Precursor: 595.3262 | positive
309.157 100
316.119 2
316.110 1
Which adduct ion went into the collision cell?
[2M+Na]+
Elemental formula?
C17H22N2O2
Instrument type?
Bruker timsTOF Pro 2
Which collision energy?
40 eV
CCS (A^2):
239.0
